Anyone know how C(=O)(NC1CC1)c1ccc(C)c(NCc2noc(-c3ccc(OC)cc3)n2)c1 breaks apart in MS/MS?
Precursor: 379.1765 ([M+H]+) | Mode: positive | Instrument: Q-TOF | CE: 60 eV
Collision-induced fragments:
peak_mz int
77.040 34
91.055 26
92.026 14
107.050 22
117.058 24
118.066 60
119.073 84
135.045 100
Ion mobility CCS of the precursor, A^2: 194.0
